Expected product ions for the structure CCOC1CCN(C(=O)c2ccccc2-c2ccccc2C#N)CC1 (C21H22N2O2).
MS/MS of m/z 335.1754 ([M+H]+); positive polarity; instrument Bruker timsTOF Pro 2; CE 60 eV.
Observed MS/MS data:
large	151.0550 [C12H7+], 177.0581 [C13H7N+], 178.0659 [C13H8N+]
medium	206.0607 [C14H8NO+]
small	150.0470 [C12H6+], 176.0499 [C13H6N+]
